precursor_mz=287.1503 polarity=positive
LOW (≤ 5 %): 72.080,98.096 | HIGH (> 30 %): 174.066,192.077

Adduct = [M+H]+
Neutral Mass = 286.1430
Formula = C15H18N4O2
Fragments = 174.066 C9H8N3O+
Groups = amide; morpholine; pyrazole; pyrimidine
Smiles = Cc1cc(C)n2ncc(C(=O)N3CCOCC34CC4)c2n1
Instrument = Orbitrap ID-X
Collision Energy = 30% (normalized)
